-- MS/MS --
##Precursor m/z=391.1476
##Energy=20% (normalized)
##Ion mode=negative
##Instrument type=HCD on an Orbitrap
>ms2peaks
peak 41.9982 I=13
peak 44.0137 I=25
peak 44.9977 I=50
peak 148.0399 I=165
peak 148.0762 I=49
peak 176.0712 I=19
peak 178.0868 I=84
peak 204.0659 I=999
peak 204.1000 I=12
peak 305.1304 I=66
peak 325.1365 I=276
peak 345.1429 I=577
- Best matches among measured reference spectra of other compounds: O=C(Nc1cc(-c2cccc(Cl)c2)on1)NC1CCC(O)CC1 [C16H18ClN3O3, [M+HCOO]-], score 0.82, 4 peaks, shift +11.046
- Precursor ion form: [M+HCOO]-
- Neutral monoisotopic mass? 346.1504
- Formulas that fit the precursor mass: C10H22F3N6O2P (0.0 ppm), C16H21F3N2O3 (-3.0 ppm), C15H29Cl2FO3 (+4.7 ppm); 34 CHNOPSFCl formulas within 5 ppm
- What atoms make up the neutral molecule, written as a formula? C16H21F3N2O3
- What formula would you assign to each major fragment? 345.1429 C16H20F3N2O3-; 325.1365 C16H19F2N2O3-; 204.0659 C11H10NO3-; 178.0868 C10H12NO2-; 148.0399 C8H6NO2-
- Which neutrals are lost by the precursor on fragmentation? CH2O2 (formic acid from the adduct) to 345.1429
- SMILES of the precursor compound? FC(F)(F)C(NC(=O)NC1c2ccccc2OCC1CO)C(C)C
